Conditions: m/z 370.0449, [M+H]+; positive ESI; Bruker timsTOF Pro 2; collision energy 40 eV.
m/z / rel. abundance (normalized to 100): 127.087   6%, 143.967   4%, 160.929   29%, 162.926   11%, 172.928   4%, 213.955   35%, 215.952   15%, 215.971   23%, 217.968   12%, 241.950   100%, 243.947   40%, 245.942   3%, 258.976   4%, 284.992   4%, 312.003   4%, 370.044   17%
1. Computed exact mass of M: 369.0372
2. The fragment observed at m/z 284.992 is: C11H10ClN2OS2+
3. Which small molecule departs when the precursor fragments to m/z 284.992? C4H7NO
4. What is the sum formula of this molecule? C15H16ClN3O2S2
5. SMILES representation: Cc1nc(-c2ccc(Cl)s2)sc1C(=O)N1CCNC(=O)C1(C)C
